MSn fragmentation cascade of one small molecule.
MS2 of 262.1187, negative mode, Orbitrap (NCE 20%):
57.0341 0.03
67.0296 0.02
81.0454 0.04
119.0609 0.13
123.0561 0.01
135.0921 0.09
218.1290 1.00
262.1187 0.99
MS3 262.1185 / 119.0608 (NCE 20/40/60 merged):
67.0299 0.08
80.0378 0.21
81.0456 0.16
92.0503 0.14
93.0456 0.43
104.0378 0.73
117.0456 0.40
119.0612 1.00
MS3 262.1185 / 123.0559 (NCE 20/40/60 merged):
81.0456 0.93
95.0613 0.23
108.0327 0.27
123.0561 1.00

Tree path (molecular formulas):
C13H16N3O3-, minus C6H9NO3 gives C7H7N2-
C13H16N3O3-, minus C7H9NO2 gives C6H7N2O-
adduct	[M-H]-
formula	C13H17N3O3
smiles	c1(C2C(C(=O)O)CCC(=O)N2C2CC2)cncn1C
